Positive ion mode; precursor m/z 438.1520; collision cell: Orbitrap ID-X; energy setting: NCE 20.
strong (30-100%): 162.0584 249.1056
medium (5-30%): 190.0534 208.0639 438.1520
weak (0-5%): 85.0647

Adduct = [M+H]+
Candidate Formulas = C20H27N3O4S2 (+1.0 ppm), C14H29FNO11P (-3.4 ppm), C19H22F2N5O3P (+4.3 ppm); 99 CHNOPSFCl formulas within 5 ppm
Formula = C20H27N3O4S2
Precursor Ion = C20H28N3O4S2+
Smiles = Cc1cccc2sc(N(CC3CCCO3)C(=O)C3CCN(S(C)(=O)=O)CC3)nc12
